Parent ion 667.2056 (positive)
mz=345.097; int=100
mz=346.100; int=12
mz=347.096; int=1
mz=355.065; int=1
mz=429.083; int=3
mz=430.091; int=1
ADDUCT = [2M+Na]+
FORMULA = C12H17F3N4OS
PRECURSOR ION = C24H34F6N8NaO2S2+
RDBE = 5
INSTRUMENT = Bruker timsTOF Pro 2
COLLISION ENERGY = 20 eV
CCS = 250.8
